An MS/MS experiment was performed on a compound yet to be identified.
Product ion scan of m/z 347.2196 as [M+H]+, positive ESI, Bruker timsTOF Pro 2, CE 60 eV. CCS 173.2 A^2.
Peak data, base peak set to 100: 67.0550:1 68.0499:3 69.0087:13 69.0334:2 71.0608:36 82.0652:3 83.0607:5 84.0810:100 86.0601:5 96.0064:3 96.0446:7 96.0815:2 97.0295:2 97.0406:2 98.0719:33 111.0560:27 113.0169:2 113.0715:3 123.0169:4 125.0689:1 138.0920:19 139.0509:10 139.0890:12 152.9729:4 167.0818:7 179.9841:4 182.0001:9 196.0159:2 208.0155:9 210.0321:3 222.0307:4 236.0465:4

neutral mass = 346.2117
precursor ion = C17H27N6O2+
fragments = 138.0920 C8H12NO+, 111.0560 C5H7N2O+, 98.0719 C4H8N3+, 84.0810 C5H10N+, 71.0608 C3H7N2+
diagnostic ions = 84.0810 = tetrahydropyridinium (piperidine type)
formula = C17H26N6O2
rdbe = 8
groups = amide, piperidine
name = 1-[3-(3,5-dimethyl-1H-1,2,4-triazol-1-yl)piperidin-1-yl]-4-(3-ethyl-1,2,4-oxadiazol-5-yl)butan-1-one
smiles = CCc1noc(CCCC(=O)N2CCCC(n3nc(C)nc3C)C2)n1
